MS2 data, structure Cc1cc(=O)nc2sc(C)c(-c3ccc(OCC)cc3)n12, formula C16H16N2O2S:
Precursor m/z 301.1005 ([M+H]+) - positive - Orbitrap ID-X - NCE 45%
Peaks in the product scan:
strong (>30%): 160.088 190.032 259.090 [C14H15N2OS+] 273.069 [C14H13N2O2S+] 301.101 [C16H17N2O2S+]
medium (5-30%): 62.018 67.018 84.044 131.049 132.057 165.037 207.059 218.064 231.059 [C12H11N2OS+] 232.100 235.090 244.067 [C13H12N2OS+] 260.074 261.069 272.062 [C14H12N2O2S+]
